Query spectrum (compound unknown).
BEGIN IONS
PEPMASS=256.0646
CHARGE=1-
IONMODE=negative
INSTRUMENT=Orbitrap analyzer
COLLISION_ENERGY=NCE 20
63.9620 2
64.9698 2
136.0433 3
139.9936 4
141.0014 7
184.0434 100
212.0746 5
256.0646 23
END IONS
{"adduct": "[M-H]-", "formula": "C11H15NO4S", "class": "Benzene and substituted derivatives / Benzenesulfonamides", "smiles": "CCN(CC)S(=O)(=O)c1ccc(C(=O)O)cc1", "name": "Etebenecid"}
